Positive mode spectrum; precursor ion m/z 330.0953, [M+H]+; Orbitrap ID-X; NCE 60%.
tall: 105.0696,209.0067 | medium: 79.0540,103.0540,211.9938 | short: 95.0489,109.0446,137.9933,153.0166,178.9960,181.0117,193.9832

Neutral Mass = 329.0886
Formula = C18H16FNO2S
Fragments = 209.0067 C10H6FO2S+; 193.9832 C9H3FO2S+; 105.0696 C8H9+; 103.0540 C8H7+; 79.0540 C6H7+
Diagnostic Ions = 109.0446 = fluorobenzyl
Groups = amide; methoxy; benzene ring; thiophene; aryl fluoride
Smiles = COc1c(C(=O)NC(C)c2ccccc2)sc2cccc(F)c12
